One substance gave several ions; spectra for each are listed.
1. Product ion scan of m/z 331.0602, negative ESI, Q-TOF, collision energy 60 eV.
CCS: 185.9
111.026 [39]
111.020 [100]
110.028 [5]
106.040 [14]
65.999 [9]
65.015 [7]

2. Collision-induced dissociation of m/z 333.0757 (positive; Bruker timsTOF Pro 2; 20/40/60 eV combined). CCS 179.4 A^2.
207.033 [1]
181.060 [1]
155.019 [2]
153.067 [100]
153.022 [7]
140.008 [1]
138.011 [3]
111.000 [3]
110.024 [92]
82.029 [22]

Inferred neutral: 332.0675 from 331.0602 as [M-H]-; 332.0684 from 333.0757 as [M+H]+
formula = C15H13ClN4O3
fragments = from the [M-H]- precursor, 111.020 C4H3N2O2-; 65.999 C3NO-; 65.015 C3HN2-
smiles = Cc1cc(C(=O)NC(C)c2nc(-c3ccc(Cl)cc3)no2)on1
